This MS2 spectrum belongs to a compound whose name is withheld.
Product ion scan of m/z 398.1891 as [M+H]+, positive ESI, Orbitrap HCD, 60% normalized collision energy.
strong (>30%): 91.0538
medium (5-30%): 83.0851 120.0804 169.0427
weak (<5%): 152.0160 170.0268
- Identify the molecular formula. C22H27N3O2S
- In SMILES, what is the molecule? NC(=O)c1c(NC(=O)C2CCCCC2)sc2c1CCN(Cc1ccccc1)C2
